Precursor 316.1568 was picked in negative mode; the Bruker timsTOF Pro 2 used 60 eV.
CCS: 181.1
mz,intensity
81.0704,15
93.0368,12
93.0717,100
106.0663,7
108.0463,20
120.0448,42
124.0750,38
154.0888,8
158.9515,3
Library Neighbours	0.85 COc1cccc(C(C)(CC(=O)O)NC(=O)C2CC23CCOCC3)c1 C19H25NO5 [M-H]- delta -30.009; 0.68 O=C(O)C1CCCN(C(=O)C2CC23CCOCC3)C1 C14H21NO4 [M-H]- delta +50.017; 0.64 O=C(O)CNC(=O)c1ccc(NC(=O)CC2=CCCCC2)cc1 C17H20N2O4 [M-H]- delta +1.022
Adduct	[M-H]-
Candidate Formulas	C18H23NO4 (+4.3 ppm), C12H24N5O3P (+7.6 ppm), C13H23F4NO3 (+8.4 ppm), C11H20FN7O3 (+9.2 ppm), C9H22F3N7S (+9.9 ppm); 27 CHNOPSFCl formulas within 10 ppm
Formula	C18H23NO4
Fragments	120.0448 C7H6NO-, 108.0463 C6H6NO-, 93.0717 C7H9-
Rdbe	8
Smiles	Cc1ccccc1C(CC(=O)O)NC(=O)C1CC12CCOCC2
